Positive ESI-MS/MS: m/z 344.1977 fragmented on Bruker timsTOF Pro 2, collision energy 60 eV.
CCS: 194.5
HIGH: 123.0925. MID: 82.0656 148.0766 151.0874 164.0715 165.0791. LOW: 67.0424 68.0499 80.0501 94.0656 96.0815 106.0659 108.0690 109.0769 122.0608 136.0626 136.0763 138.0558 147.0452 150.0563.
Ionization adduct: [M+H]+
Formula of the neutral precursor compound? C19H25N3O3
Write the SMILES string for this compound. c1(OCC)cc2c(cc1NC(=O)Cc1c(C)nn(C)c1C)OC(C)C2
